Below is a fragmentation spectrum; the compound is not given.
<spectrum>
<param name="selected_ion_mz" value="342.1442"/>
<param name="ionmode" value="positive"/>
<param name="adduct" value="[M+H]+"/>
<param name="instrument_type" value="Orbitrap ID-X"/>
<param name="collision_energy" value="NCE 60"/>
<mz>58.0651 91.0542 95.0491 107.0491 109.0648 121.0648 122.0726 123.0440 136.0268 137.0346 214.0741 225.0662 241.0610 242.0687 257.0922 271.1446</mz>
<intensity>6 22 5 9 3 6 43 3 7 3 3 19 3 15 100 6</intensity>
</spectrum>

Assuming [M+H]+, subtracting the adduct gives 342.1442 - 1.0073 = 341.1369 Da for the neutral.
Against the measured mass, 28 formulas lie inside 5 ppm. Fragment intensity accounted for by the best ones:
C12H20N7O3P +1.2 ppm, 98%
C18H19N3O4 -1.9 ppm, 100%
C11H16FN9O3 +2.7 ppm, 98%
Result: C18H19N3O4 explains the most MS/MS signal at -1.9 ppm, RDBE 11.
So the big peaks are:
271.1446 C16H19N2O2+, loss of C2HNO2
257.0922 C14H13N2O3+, loss of C4H7NO
242.0687 C13H10N2O3+, loss of C5H10NO
225.0662 C13H9N2O2+, loss of C5H11NO2
136.0268 C6H4N2O2+, loss of C12H16NO2
122.0726 C8H10O+, loss of C10H10N3O3
121.0648 C8H9O+, loss of C10H11N3O3
107.0491 C7H7O+, loss of C11H13N3O3
91.0542 C7H7+, loss of C11H13N3O4
Q: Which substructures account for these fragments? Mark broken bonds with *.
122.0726 *c1ccc(C)c(OC)c1
121.0648 *c1ccc(C)c(OC)c1
91.0542 *c1ccc(C)c(*)c1
The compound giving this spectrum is AUT1, C18H19N3O4, SMILES CCC1NC(=O)N(c2ccc(Oc3ccc(C)c(OC)c3)nc2)C1=O.
